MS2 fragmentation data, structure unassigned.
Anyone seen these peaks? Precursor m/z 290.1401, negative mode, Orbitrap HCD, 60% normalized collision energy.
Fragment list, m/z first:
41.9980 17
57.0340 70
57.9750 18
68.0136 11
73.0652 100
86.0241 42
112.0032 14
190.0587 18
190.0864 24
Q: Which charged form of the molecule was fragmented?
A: [M-H]-
Q: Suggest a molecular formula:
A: C16H21NO4
Q: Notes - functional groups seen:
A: carboxylic acid, carbamate, benzene ring, pyrrolidine
Q: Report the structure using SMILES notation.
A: CC(C)(C)OC(=O)N1CC(c2ccccc2)CC1C(=O)O
